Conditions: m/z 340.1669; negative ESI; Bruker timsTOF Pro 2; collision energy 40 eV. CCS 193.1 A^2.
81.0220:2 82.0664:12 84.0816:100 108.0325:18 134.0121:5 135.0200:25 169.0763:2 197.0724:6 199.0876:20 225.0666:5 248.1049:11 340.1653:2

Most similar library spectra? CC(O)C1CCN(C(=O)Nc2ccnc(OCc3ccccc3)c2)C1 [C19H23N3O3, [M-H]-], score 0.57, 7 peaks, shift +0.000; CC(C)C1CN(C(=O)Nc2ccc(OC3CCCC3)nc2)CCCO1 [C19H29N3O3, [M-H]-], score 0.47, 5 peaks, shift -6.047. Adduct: [M-H]-. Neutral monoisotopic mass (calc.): 341.1739. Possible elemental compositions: C19H23N3O3 (+0.7 ppm), C12H29ClN5O2P (-1.7 ppm), C17H20FN7 (-6.6 ppm), C11H24FN5O6 (+9.1 ppm), C14H21F2N7O (-9.9 ppm); 43 CHNOPSFCl formulas within 10 ppm. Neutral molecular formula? C19H23N3O3. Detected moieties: urea; benzene ring; pyridine. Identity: N-[2-(benzyloxy)pyridin-4-yl]-2-methyl-1,4-oxazepane-4-carboxamide. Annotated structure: CC1CN(C(=O)Nc2ccnc(OCc3ccccc3)c2)CCCO1.
